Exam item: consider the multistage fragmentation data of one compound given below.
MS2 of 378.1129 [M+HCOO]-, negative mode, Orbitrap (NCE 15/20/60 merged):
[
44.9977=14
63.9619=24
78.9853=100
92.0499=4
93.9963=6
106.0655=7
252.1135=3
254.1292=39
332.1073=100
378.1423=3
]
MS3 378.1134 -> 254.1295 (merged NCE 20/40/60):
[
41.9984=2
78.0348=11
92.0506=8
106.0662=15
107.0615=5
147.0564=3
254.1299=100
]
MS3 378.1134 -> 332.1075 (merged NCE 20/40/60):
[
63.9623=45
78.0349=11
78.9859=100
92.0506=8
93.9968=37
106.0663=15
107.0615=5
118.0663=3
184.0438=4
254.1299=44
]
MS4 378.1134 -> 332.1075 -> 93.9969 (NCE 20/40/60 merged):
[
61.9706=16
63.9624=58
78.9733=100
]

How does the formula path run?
C17H20N3O5S- -(C2H4O4S)-> C15H16N3O-
C17H20N3O5S- -(CH2O2)-> C16H18N3O3S- -(C15H14N2O)-> CH4NO2S-
FORMULA: C16H19N3O3S
SMILES: Cc1ccc(N(CC(=O)NCc2ccncc2)S(C)(=O)=O)cc1
